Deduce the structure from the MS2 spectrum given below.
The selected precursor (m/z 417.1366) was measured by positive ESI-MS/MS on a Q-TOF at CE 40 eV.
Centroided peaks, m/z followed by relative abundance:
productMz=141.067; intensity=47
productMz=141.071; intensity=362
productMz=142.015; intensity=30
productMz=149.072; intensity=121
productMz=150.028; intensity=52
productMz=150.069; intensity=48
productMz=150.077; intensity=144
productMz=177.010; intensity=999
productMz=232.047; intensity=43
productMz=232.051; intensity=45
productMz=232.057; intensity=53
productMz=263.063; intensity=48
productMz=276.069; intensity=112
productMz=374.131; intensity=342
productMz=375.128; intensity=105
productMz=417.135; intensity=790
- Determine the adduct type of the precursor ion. [M+Na]+
- What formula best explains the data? C21H22N4O2S
- Contained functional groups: urea, benzene ring, piperidine, thiazole
- What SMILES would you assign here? NC(=O)N1CCC(C(=O)N=c2sccn2Cc2cccc3ccccc23)CC1
